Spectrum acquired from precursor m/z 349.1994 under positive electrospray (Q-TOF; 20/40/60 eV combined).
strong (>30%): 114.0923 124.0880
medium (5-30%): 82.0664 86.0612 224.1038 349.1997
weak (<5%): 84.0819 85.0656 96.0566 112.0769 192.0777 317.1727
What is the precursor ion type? [M+H]+
Molecular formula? C16H24N6O3
Putative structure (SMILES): CCn1nc(C)c(CNC(=O)c2coc(CN3CCC(OC)C3)n2)n1
